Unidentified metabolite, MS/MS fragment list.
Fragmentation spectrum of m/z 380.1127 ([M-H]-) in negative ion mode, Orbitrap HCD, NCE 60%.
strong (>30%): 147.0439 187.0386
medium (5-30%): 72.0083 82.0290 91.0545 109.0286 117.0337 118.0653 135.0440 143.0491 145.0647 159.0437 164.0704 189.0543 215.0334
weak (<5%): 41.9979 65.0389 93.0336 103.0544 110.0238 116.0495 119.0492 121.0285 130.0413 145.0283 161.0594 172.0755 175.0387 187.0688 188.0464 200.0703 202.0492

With [M-H]- as the ion type, we get M = 380.1127 + 1.0073 = 381.1200.
Only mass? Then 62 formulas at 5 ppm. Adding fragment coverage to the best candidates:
C15H20N5O5P -0.6 ppm, 100%
C14H16FN7O5 +0.7 ppm, 100%
C21H19NO6 -3.3 ppm, 100%
Coverage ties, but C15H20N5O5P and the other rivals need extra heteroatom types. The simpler C21H19NO6 is right (-3.3 ppm; RDBE 13).
Product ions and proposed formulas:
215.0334 C12H7O4-, loss of C9H11NO2
189.0543 C11H9O3-, loss of C10H9NO3
187.0386 C11H7O3-, loss of C10H11NO3
164.0704 C9H10NO2-, loss of C12H8O4
147.0439 C9H7O2-, loss of C12H11NO4
135.0440 C8H7O2-, loss of C13H11NO4
91.0545 C7H7-, loss of C14H11NO6
82.0290 C4H4NO-, loss of C17H14O5
72.0083 C2H2NO2-, loss of C19H16O4
Which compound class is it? Organic acids and derivatives > Carboxylic acids and derivatives
Annotated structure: EiM07-28439 (C21H19NO6), C(c1ccccc1)C(NC(=O)Cc1c(C)c2ccc(O)cc2oc1=O)C(=O)O
